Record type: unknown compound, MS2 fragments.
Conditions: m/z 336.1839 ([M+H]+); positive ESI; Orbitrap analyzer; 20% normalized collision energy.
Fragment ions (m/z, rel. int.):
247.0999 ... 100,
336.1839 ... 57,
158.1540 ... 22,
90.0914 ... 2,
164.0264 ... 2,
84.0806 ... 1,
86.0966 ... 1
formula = C18H26ClN3O
class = Quinolines and derivatives / Aminoquinolines and derivatives
smiles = CCN(CCO)CCCC(C)Nc1ccnc2cc(Cl)ccc12
name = Hydroxychloroquine
